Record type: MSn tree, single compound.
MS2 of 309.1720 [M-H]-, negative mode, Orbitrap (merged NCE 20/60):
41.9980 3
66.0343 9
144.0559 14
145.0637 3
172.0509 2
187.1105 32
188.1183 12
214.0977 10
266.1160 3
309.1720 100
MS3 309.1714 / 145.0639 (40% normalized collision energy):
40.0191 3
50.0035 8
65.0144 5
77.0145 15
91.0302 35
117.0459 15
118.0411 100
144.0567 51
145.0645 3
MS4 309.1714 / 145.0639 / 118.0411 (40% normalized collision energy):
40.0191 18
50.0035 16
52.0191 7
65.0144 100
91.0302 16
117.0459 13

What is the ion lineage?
C18H21N4O-, minus C10H14NO gives C8H7N3-, minus C2H3 gives C6H4N3-
1. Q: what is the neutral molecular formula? C18H22N4O
2. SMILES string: CC(C)Cc1nc2ccc(NC(=O)C(C)n3cccc3)cc2[nH]1
